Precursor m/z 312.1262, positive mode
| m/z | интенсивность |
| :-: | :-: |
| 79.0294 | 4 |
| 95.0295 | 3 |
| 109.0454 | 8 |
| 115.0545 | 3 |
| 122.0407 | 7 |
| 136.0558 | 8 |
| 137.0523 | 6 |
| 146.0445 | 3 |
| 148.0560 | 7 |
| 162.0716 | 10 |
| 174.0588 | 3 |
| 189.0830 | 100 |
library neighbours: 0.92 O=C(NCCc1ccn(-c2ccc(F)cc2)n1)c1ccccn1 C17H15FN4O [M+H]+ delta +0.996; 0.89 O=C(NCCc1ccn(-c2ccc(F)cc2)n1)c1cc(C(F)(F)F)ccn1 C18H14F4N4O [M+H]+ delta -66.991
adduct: [M+H]+
candidate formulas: C13H23F2NOS2 (0.0 ppm), C13H15F2N5O2 (-1.5 ppm), C16H14FN5O (+2.2 ppm); 36 CHNOPSFCl formulas within 10 ppm
formula: C16H14FN5O
precursor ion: C16H15FN5O+
fragments: 189.0830 C11H10FN2+, 174.0588 C10H7FN2+, 109.0454 C7H6F+, 79.0294 C4H3N2+
diagnostic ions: 109.0454 = fluorobenzyl
groups: amide; benzene ring; pyrazole; aryl fluoride
smiles: O=C(NCCc1ccn(-c2ccc(F)cc2)n1)c1cnccn1
instrument: Bruker timsTOF Pro 2
collision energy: 40 eV
ccs: 170.2
